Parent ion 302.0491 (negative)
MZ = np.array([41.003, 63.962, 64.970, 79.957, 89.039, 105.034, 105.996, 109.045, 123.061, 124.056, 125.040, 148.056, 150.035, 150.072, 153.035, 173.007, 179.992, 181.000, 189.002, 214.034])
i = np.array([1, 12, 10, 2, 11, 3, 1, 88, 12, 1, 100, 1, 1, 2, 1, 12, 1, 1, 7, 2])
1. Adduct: [M-H]-
2. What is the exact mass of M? 303.0577
3. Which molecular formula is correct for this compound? C12H14FNO5S
4. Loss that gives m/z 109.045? C5H7NO5S
5. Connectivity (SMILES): Cc1cc(F)cc(S(=O)(=O)N2CCOCC2C(=O)O)c1
6. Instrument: Orbitrap ID-X
7. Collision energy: 60% (normalized)
